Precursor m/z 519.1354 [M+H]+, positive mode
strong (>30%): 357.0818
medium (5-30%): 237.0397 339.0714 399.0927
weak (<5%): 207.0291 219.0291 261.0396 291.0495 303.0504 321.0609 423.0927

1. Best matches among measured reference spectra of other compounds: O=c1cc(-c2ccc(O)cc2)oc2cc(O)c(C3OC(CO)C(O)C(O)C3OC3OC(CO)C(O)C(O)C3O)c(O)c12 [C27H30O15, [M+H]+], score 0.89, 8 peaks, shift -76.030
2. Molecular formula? C21H26O15
3. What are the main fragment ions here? 399.0927 C17H19O11+, 357.0818 C15H17O10+, 339.0714 C15H15O9+, 321.0609 C15H13O8+, 303.0504 C15H11O7+, 237.0397 C11H9O6+, 219.0291 C11H7O5+, 207.0291 C10H7O5+
4. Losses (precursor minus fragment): C6H10O5 (an anhydrohexose) to 357.0818, C6H12O6 (a hexose) to 339.0714
5. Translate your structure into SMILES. O(c1c(O)c(C2OC(CO)C(O)C(O)C2O)c(O)c2ccc(=O)oc12)C1OC(CO)C(O)C(O)C1O
6. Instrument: Orbitrap ID-X
7. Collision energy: NCE 20%
